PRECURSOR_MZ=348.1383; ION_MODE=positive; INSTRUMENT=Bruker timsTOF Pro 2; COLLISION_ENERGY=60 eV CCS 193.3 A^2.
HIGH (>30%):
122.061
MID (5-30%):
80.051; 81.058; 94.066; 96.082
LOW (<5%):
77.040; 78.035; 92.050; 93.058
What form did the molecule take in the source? [M+H]+. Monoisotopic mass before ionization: 347.1304. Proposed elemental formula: C17H21N3O3S. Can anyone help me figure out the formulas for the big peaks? 122.061 C7H8NO+; 96.082 C6H10N+; 94.066 C6H8N+; 81.058 C5H7N+; 80.051 C5H6N+. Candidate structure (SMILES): C1CC1CNS(=O)(=O)c1ccc(NC(=O)c2ccc(C)n2C)cc1. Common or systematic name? N-{4-[(cyclopropylmethyl)sulfamoyl]phenyl}-1,5-dimethyl-1H-pyrrole-2-carboxamide.
